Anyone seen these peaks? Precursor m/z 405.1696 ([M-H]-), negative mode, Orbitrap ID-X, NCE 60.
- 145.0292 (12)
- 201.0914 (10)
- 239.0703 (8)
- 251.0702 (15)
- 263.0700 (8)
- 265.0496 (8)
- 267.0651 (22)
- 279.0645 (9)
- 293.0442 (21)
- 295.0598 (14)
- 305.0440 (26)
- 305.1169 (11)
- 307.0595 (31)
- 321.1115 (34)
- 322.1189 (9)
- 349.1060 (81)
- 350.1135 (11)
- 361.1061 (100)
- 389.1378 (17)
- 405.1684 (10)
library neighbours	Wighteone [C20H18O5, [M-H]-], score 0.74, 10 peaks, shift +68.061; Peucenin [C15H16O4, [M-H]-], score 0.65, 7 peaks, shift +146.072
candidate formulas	C19H27N4O4P (-0.3 ppm), C17H27F5O5 (-2.4 ppm), C25H26O5 (-2.8 ppm), C12H24FN10O3P (+3.5 ppm), C16H28F2N6S2 (-4.0 ppm); 69 CHNOPSFCl formulas within 5 ppm
formula	C25H26O5
neutral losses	C4H8 (butene) to 349.1060
np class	Shikimates and Phenylpropanoids; Isoflavonoids; Isoflavones
smiles	CC(C)=CCc1c(O)cc(O)c2c(=O)c(-c3ccc(O)c(CC=C(C)C)c3)coc12
name	isolupalbigenin
main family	Fabaceae
